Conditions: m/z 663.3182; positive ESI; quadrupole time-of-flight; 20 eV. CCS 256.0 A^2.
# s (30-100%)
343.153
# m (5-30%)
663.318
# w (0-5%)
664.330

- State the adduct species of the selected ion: [2M+Na]+
- Formula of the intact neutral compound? C19H20N4O
- Formula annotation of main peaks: 343.153 C19H20N4NaO+
